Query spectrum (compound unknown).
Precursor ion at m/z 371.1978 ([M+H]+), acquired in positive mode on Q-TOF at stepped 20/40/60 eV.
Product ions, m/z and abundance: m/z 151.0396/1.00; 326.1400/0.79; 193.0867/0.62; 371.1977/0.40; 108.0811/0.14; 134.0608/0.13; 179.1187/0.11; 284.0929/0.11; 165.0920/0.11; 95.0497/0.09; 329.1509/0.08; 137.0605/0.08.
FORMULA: C21H26N2O4
GROUPS: amide; methoxy; benzene ring
NAME: N-[5-(ethylcarbamoyl)-2-methylphenyl]-4-methoxy-2-propoxybenzamide
SMILES: CCCOc1cc(OC)ccc1C(=O)Nc1cc(C(=O)NCC)ccc1C
